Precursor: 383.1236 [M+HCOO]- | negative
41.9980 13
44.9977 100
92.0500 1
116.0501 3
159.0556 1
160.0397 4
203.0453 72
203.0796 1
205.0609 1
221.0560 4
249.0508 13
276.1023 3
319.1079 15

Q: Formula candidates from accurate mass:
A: C11H23Cl2F3N4 (+0.6 ppm), C15H22F3O3P (-1.4 ppm), C11H22N4O6S (-1.8 ppm), C19H18N2O4 (-3.7 ppm), C12H23F4O4P (-4.8 ppm); 36 CHNOPSFCl formulas within 5 ppm
Q: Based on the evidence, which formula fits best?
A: C19H18N2O4
Q: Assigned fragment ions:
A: 319.1079 C19H15N2O3-; 203.0453 C10H7N2O3-; 41.9980 CNO-
Q: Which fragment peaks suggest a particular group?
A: 41.9980 = cyanate
Q: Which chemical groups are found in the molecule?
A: amide; lactam; ketone; alcohol; benzene ring
Q: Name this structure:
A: 2-[3-hydroxy-2-oxo-3-(1-oxo-1-phenylpropan-2-yl)-2,3-dihydro-1H-indol-1-yl]acetamide
Q: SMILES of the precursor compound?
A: CC(C(=O)c1ccccc1)C1(O)C(=O)N(CC(N)=O)c2ccccc21
Q: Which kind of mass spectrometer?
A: Orbitrap ID-X
Q: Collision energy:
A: NCE 20%
